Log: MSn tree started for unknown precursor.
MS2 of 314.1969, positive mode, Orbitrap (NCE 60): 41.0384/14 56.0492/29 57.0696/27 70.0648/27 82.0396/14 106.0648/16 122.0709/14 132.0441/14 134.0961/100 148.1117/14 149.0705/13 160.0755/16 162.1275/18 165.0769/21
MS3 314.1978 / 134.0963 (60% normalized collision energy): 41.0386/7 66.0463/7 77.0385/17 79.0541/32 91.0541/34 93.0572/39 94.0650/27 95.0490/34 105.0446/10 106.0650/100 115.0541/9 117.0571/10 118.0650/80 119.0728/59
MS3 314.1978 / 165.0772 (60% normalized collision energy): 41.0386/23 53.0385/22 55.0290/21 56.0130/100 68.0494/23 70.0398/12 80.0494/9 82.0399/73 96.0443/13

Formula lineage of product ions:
C17H24N5O+, minus C8H12N4O gives C9H12N+
C17H24N5O+, minus C10H15N gives C7H9N4O+
adduct: [M+H]+
formula: C17H23N5O
smiles: CC(C)(C)c1ccc(NC(=O)N2CC(Cn3ccnn3)C2)cc1
